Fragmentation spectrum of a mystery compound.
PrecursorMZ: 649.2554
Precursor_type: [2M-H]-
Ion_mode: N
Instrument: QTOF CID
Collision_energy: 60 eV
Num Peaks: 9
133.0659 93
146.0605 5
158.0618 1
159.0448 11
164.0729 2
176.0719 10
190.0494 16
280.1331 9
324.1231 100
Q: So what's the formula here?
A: C19H19NO4
Q: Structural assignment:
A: O=C(O)c1cccc(CCNC(=O)C2CCOc3ccccc32)c1
